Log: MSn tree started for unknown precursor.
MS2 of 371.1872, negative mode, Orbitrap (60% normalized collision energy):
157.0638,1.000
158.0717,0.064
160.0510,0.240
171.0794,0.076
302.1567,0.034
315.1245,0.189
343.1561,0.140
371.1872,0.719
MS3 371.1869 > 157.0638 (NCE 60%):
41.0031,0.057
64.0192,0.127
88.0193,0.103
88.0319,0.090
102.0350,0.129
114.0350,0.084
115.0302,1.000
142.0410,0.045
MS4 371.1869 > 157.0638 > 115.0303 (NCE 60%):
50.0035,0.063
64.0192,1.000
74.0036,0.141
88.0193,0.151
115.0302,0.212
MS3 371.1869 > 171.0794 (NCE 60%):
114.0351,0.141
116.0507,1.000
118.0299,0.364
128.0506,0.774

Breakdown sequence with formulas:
C23H23N4O- -(C14H16NO)-> C9H7N3- -(C2H4N)-> C7H3N2-
Name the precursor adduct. [M-H]-. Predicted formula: C23H24N4O. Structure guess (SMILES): Cc1nc(-c2ccc(C(=O)N3C4CCC3CC(c3ccccc3)C4)cc2)n[nH]1.
